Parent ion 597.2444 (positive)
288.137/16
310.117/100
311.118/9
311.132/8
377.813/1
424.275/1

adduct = [2M+Na]+
formula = C15H17N3O3
fragments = 310.117 C15H17N3NaO3+
instrument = Bruker timsTOF Pro 2
collision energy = 20/40 eV combined
ccs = 239.1
